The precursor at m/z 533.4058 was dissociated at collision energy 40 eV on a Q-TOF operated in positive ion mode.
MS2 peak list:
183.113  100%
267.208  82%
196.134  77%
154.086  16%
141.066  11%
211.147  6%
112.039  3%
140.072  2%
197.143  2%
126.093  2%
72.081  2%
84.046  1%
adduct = [2M+H]+
fragments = 267.208 C15H27N2O2+; 196.134 C11H18NO2+; 183.113 C9H15N2O2+; 154.086 C8H12NO2+; 141.066 C6H9N2O2+; 112.039 C5H6NO2+
formula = C15H26N2O2
groups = amide, lactam
smiles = CC(C)N1CC(C(=O)N2CC(C)(C)C2(C)C)CC1=O
